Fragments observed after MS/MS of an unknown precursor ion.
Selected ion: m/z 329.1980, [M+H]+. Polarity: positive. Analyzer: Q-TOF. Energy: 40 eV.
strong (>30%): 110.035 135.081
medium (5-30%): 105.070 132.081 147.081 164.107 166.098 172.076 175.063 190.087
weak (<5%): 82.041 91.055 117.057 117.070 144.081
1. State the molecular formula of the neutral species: C18H24N4O2
2. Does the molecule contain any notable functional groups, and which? methoxy; urea; benzene ring; pyrazole
3. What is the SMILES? n1cc(NC(=O)N2CCc3c(cccc3OC)C2)cn1CC(C)C
